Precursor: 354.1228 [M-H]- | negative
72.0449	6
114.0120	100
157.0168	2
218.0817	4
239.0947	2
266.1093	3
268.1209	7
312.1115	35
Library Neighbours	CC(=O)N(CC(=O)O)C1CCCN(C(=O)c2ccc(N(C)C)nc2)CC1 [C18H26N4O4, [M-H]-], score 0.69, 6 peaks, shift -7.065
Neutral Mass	355.1299
Formula	C16H22ClN3O4
Smiles	CC(=O)N(CC(=O)O)C1CCCN(C(=O)c2cc(Cl)cn2C)CC1
Instrument	Bruker timsTOF Pro 2
Collision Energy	40 eV
Ccs	193.0
